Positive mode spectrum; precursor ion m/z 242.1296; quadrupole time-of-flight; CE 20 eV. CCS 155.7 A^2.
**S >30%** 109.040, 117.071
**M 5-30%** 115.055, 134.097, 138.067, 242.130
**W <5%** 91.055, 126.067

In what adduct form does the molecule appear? [M+H]+. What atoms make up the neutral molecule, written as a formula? C14H15N3O. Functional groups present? amide; benzene ring; pyrazole. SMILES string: Cc1cc(C(=O)NCC2Cc3ccccc32)[nH]n1. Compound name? N-({bicyclo[4.2.0]octa-1,3,5-trien-7-yl}methyl)-3-methyl-1H-pyrazole-5-carboxamide.
